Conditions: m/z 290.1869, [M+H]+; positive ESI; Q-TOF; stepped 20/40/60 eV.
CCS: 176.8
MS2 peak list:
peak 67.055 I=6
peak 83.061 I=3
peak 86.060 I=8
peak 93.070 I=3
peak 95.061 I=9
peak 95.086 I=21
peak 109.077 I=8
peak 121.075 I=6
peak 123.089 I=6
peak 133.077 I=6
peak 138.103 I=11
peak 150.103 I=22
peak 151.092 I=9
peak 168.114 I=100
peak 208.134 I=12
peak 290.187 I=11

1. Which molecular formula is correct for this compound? C16H23N3O2
2. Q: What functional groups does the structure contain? amide; pyrazole
3. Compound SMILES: Cn1cc(C2OCCC2NC(=O)CC2=CCCCC2)cn1
